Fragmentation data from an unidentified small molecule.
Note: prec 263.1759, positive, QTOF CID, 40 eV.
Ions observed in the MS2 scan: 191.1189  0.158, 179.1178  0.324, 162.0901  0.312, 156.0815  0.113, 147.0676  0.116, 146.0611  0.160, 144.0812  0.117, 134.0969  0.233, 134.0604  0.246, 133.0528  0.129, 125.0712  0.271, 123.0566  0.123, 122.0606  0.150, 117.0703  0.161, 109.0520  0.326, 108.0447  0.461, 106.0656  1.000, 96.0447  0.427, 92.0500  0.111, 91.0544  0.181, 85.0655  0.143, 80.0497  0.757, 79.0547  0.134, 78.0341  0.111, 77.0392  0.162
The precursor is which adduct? [M+H]+. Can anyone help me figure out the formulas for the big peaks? 179.1178 C10H15N2O+, 162.0901 C10H12NO+, 125.0712 C6H9N2O+, 109.0520 C6H7NO+, 108.0447 C6H6NO+, 106.0656 C7H8N+, 96.0447 C5H6NO+, 80.0497 C5H6N+. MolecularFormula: C15H22N2O2. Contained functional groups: secondary amine, pyridine. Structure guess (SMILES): C1CCC1Oc1cc(CNC2CCOC2C)ccn1.
